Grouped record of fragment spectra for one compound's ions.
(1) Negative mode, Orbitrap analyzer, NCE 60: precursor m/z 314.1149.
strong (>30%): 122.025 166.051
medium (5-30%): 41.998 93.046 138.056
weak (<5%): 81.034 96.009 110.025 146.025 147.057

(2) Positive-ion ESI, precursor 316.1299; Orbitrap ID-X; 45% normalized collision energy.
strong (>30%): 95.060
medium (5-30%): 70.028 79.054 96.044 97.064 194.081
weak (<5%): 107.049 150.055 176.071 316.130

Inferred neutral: 315.1222 from 314.1149 as [M-H]-, 315.1226 from 316.1299 as [M+H]+
{"formula": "C16H17N3O4", "fragments": "from the [M-H]- precursor, 166.051 C8H8NO3-; 138.056 C7H8NO2-; 122.025 C6H4NO2-; 93.046 C5H5N2-; 41.998 CNO-", "smiles": "CC(C(=O)Nc1ccncc1)N1C(=O)C2C3CCC(O3)C2C1=O"}
